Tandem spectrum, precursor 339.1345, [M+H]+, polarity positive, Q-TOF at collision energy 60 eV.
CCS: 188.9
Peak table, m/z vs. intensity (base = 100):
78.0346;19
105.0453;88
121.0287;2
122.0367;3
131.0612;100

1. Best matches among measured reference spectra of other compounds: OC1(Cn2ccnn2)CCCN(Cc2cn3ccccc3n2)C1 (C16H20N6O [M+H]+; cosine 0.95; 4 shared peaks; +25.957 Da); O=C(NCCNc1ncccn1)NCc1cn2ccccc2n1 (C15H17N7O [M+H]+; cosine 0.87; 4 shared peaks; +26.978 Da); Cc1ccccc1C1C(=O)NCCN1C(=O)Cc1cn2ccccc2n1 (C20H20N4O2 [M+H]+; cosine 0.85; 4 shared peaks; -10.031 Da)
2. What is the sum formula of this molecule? C19H18N2O4
3. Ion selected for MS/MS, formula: C19H19N2O4+
4. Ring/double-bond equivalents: 12
5. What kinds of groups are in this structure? ester; methoxy; benzene ring; pyridine; imidazole
6. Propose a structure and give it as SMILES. C=CCOc1ccc(C(=O)OCc2cn3ccccc3n2)cc1OC
